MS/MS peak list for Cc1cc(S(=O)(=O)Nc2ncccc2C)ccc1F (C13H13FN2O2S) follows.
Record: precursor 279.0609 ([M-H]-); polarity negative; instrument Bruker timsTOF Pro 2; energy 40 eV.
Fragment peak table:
105.0467;32  106.0537;24  107.0617;208  109.0464;999  124.0567;61  125.0417;52  173.0083;521  215.0992;110
